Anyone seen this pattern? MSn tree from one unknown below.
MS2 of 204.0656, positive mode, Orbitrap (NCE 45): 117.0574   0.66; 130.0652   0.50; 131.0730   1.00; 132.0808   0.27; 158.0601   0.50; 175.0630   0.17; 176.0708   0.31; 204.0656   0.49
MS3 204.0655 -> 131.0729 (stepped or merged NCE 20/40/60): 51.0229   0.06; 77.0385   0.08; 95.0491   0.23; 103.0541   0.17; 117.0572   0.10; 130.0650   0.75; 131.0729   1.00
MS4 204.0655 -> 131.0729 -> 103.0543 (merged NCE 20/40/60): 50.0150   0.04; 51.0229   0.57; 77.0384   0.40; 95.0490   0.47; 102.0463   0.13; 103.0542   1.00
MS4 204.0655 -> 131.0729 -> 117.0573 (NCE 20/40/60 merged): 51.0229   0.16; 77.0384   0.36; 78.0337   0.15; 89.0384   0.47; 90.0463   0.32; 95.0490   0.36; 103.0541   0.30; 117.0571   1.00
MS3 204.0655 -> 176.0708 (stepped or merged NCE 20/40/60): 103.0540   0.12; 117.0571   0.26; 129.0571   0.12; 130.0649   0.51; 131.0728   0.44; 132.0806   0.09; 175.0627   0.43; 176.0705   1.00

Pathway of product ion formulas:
C11H10NO3+ -(C2HO3)-> C9H9N+ -(CH2N)-> C8H7+
C11H10NO3+ -(C2HO3)-> C9H9N+ -(CH2)-> C8H7N+
C11H10NO3+ -(CO)-> C10H10NO2+
{"adduct": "[M+H]+", "formula": "C11H9NO3", "smiles": "Cc1nc(-c2ccco2)ccc1C(=O)O"}
